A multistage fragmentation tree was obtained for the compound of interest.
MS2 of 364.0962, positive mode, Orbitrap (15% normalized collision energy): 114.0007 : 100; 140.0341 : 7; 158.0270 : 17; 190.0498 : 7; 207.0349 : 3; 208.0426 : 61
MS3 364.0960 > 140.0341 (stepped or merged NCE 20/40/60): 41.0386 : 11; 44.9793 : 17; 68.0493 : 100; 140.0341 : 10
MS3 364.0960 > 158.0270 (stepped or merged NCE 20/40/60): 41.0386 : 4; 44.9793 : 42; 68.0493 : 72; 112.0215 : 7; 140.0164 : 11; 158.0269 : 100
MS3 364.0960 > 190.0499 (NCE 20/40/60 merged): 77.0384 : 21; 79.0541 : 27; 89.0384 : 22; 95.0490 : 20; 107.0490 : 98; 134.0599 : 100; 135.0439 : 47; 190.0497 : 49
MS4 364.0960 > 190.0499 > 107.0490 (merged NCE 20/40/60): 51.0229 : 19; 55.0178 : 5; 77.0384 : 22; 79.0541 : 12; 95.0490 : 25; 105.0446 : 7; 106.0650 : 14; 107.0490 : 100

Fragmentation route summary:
C16H18N3O5S+ -(C10H12N2O2S)-> C6H6NO3+
C16H18N3O5S+ -(C10H10N2O3)-> C6H8NO2S+
C16H18N3O5S+ -(C6H10N2O2S)-> C10H8NO3+ -(C3HNO2)-> C7H7O+
PRECURSOR_TYPE: [M+H]+
Which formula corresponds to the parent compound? C16H17N3O5S
What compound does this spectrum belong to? cefadroxil
Can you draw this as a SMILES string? CC1=C(C(=O)O)N2C(=O)C(NC(=O)C(N)c3ccc(O)cc3)C2SC1
